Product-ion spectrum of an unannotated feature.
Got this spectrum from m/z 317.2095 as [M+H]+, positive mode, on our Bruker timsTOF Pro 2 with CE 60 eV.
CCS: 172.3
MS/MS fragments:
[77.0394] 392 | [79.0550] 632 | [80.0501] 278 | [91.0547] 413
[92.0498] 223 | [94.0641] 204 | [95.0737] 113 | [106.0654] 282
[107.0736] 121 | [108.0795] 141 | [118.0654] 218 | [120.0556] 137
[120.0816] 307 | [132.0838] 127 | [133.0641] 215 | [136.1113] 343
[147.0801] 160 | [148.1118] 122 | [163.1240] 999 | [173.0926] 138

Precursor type [M+H]+; M(neutral) = 317.2095 - 1.0073 = 316.2022 Da.
10 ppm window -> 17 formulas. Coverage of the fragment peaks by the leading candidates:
C13H25FN6O2 -0.2 ppm, 91%
C14H29N4O2P -1.9 ppm, 86%
C16H24N6O +3.4 ppm, 93%
C20H28O3 -5.1 ppm, 33%
C13H28N6OS -7.3 ppm, 82%
Candidate C16H24N6O preferred (+3.4 ppm, RDBE 8); candidates such as C13H25FN6O2 achieve the same coverage only with more heteroatom kinds.
The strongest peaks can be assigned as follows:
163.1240 C10H15N2+, loss of C6H10N4O
136.1113 C9H14N+, loss of C7H11N5O
120.0816 C8H10N+, loss of C8H15N5O
106.0654 C7H8N+, loss of C9H17N5O
91.0547 C7H7+, loss of C9H18N6O
79.0550 C6H7+, loss of C10H18N6O
77.0394 C6H5+, loss of C10H20N6O
Structural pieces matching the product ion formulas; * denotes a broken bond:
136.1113 *CCN1CC(*)C(C2CC2)C1
120.0816 *CN1CC(*)C(C2CC2)C1
106.0654 *C1CN(*)CC1C1CC1
The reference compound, COCc1n[nH]c(C2CN(CCn3ccnc3)CC2C2CC2)n1, has the formula C16H24N6O.
